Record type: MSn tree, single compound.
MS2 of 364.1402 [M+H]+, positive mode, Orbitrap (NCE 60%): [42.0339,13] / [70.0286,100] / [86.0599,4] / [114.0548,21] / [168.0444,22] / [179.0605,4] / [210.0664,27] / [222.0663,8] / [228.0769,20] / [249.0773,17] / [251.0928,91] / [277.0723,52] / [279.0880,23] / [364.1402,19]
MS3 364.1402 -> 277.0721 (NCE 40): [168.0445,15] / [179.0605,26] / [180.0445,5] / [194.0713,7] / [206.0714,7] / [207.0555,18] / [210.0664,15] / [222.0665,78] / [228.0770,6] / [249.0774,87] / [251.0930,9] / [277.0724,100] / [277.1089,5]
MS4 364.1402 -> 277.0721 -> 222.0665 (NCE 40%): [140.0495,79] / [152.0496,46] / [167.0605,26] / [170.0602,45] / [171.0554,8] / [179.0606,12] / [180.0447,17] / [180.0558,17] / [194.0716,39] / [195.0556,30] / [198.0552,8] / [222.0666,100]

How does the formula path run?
C19H18N5O3+ -(C4H9NO)-> C15H9N4O2+ -(C2HNO)-> C13H8N3O+
{"formula": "C19H17N5O3", "name": "Serabelisib", "smiles": "Nc1nc2cc(-c3ccc4ncc(C(=O)N5CCOCC5)n4c3)ccc2o1"}
